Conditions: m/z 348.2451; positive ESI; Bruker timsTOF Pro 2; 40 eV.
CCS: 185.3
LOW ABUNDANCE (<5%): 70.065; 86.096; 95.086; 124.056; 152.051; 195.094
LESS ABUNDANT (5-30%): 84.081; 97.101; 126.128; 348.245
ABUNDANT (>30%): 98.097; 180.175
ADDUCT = [M+H]+
CANDIDATE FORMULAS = C20H30FN3O (+1.5 ppm), C19H35ClFNO (-3.7 ppm), C15H30F5N3 (+5.3 ppm); 13 CHNOPSFCl formulas within 10 ppm
FORMULA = C20H30FN3O
FRAGMENTS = 180.175 C12H22N+; 98.097 C6H12N+; 84.081 C5H10N+
DIAGNOSTIC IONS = 84.081 = tetrahydropyridinium (piperidine type)
SMILES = NC(=O)C(NC1CCN(CC2CCCCC2)CC1)c1ccc(F)cc1
